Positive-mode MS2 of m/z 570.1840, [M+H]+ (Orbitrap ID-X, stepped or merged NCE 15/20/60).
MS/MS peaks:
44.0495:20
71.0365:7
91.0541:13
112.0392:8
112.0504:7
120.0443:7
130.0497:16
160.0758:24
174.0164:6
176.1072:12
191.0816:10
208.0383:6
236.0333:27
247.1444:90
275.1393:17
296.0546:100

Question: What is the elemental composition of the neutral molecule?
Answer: C26H27F4N3O7
Question: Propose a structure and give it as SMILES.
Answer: CC(NC(=O)C(=O)Nc1ccccc1C(C)(C)C)C(=O)NC(CC(=O)O)C(=O)COc1c(F)c(F)cc(F)c1F
Question: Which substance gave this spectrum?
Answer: Emricasan
